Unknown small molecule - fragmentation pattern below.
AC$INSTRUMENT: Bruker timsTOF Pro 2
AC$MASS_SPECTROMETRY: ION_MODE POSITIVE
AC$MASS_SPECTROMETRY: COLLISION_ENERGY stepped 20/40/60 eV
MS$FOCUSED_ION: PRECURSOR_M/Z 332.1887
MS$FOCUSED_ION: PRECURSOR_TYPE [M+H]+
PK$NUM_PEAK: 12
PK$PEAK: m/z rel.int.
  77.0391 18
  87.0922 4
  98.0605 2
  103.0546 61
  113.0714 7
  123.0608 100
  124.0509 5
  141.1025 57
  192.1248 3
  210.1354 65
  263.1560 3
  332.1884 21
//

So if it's [M+H]+, the molecule itself is 332.1887 - 1.0073 = 331.1814 Da.
formula_candidates=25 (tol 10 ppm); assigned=C17H22FN5O; error=+1.8 ppm; rdbe=9
Fragments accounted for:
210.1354 C9H16N5O+, loss of C8H7F
141.1025 C7H13N2O+, loss of C10H10FN3
123.0608 C8H8F+, loss of C9H15N5O
103.0546 C8H7+, loss of C9H16FN5O
77.0391 C6H5+, loss of C11H18FN5O; phenyl
Best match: CC(c1ccccc1F)N1CCN(C(=O)CCn2cncn2)CC1 [C17H22FN5O]
